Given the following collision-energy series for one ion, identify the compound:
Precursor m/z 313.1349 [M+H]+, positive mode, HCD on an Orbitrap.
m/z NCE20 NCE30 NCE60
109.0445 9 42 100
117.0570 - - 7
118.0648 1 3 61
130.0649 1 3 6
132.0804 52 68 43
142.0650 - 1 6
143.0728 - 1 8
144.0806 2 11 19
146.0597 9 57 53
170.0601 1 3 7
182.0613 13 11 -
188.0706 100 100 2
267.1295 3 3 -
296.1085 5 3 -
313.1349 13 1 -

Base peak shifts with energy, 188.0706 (C11H10NO2+) first, then 109.0445 (C7H6F+) at the top of the ramp.
FORMULA	C18H17FN2O2
SMILES	c1ccc2[nH]cc(CC(NCc3ccccc3F)C(=O)O)c2c1
NAME	N-(2-fluorobenzyl)tryptophan
